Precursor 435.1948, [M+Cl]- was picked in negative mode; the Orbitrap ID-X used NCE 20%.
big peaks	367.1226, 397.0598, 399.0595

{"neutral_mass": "400.2250", "formula": "C24H32O5"}
